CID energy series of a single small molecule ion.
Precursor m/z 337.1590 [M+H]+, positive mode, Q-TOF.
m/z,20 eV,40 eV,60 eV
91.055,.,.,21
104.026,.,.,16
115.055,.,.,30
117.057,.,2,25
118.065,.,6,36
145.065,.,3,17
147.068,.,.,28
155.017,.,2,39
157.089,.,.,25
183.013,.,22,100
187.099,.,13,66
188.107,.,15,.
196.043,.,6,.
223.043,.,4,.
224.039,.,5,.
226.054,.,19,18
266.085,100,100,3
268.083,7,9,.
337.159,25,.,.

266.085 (C13H16NO3S+) dominates at low energy and 183.013 (C8H7O3S+) at high energy.
{"fragments": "266.085 C13H16NO3S+; 226.054 C10H12NO3S+; 188.107 C12H14NO+; 187.099 C12H13NO+; 183.013 C8H7O3S+; 157.089 C11H11N+; 155.017 C7H7O2S+; 147.068 C9H9NO+", "formula": "C17H24N2O3S", "smiles": "CN(CCN(C(=O)c1cccc(S(C)(=O)=O)c1)C1CC1)C1CC1", "name": "N-cyclopropyl-N-{2-[cyclopropyl(methyl)amino]ethyl}-3-methanesulfonylbenzamide"}
